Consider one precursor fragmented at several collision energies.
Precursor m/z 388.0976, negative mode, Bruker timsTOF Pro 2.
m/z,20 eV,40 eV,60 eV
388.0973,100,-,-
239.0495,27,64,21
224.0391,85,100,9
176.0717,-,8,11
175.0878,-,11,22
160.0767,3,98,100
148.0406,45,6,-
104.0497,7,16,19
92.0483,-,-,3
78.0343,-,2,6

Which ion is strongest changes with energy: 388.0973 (C18H18N3O5S-) at the low end, 160.0767 (C10H10NO-) at the high end.
Question: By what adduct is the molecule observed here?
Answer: [M-H]-
Question: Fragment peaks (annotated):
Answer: 239.0495 C10H11N2O3S-; 224.0391 C10H10NO3S-; 160.0767 C10H10NO-; 148.0406 C8H6NO2-; 104.0497 C7H6N-
Question: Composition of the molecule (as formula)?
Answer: C18H19N3O5S
Question: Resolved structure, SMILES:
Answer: O=C(O)C(Cc1ccncc1)NS(=O)(=O)c1ccc(N2CCCC2=O)cc1
